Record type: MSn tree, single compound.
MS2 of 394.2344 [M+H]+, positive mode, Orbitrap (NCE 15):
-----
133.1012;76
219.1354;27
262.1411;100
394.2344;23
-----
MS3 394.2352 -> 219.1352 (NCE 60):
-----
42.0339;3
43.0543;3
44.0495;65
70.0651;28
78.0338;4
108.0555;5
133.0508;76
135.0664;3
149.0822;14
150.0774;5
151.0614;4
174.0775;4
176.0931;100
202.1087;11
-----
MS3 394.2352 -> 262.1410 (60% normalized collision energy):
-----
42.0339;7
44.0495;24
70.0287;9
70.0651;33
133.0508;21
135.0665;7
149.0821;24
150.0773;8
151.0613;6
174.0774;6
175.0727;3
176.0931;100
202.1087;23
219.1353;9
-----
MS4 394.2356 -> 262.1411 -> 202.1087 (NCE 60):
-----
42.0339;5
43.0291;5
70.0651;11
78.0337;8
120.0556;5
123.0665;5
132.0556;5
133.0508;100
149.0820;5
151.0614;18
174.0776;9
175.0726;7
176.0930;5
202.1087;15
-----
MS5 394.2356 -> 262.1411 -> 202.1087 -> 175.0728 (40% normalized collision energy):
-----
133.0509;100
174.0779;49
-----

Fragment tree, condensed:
C21H28N7O+ -(C11H13NO)-> C10H15N6+
C21H28N7O+ -(C10H12)-> C11H16N7O+ -(CH4N2O)-> C10H12N5+
- What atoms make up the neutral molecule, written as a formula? C21H27N7O
- Proposed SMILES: Cc1cc(C)cc(C(C)NC(=O)N2CCN(c3ncnc4c3cnn4C)CC2)c1
- Give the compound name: N-[1-(3,5-dimethylphenyl)ethyl]-4-{1-methyl-1H-pyrazolo[3,4-d]pyrimidin-4-yl}piperazine-1-carboxamide
